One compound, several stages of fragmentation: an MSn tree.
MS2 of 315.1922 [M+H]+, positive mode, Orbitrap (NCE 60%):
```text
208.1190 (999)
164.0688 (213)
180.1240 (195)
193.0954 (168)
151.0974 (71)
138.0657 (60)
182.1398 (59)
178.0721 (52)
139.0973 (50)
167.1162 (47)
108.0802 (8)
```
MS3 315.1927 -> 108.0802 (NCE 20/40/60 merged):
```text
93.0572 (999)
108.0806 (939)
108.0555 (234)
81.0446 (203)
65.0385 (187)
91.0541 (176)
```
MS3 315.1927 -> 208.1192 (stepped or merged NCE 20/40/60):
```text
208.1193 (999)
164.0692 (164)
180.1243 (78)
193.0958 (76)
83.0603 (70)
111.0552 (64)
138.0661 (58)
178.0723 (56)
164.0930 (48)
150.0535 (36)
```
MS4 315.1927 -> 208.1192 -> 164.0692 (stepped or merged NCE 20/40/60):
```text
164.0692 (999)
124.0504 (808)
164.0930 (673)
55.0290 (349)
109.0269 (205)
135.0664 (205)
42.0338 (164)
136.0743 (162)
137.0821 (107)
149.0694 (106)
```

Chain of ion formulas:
C16H23N6O+ -(C9H13N5O)-> C7H10N+
C16H23N6O+ -(C7H9N)-> C9H14N5O+ -(C2H6N)-> C7H8N4O+
FORMULA: C16H22N6O
SMILES: Cc1ccccc1NC(=O)Nc1cnc(N(C)C)nc1N(C)C
